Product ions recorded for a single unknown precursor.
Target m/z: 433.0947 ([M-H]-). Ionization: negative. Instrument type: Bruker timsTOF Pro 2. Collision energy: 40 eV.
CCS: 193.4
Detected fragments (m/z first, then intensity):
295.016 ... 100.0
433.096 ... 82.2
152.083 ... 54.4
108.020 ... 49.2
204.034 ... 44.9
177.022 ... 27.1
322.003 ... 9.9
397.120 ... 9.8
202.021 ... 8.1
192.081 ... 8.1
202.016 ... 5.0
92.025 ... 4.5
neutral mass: 434.1025
fragments: 397.120 C19H18ClN6O2-; 204.034 C10H7ClN3-; 152.083 C7H10N3O-; 108.020 C4H2N3O-; 92.025 C4H2N3-
neutral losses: ClH (hydrogen chloride) to 397.120
formula: C19H20Cl2N6O2
smiles: Clc1cccc(Cn2nccc2NC(=O)Cn2nc3n(c2=O)CCCCC3)c1Cl
